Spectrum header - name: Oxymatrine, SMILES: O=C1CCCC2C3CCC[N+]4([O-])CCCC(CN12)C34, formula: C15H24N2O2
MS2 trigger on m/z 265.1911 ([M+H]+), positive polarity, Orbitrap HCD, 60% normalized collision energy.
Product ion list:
>30% | 98.0965	136.1123	137.1201	148.1123	150.1280	177.0775	205.1340	247.1811
5-30% | 84.0809	112.0759	120.0810	133.0888	161.0838	176.1075	177.1390	265.1917
